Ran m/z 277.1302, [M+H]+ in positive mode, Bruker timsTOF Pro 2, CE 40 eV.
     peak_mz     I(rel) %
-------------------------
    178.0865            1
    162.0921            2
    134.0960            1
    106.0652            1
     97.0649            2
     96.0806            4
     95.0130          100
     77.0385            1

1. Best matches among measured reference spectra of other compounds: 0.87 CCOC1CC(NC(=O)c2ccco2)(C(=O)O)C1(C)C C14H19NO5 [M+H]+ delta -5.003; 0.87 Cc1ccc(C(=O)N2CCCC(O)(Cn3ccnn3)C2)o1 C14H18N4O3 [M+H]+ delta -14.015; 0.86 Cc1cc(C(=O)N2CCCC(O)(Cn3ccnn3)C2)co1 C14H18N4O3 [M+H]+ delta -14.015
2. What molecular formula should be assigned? C13H16N4O3
3. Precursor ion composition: C13H17N4O3+
4. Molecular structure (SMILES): O=C(c1ccco1)N1CCCC(O)(Cn2ccnn2)C1
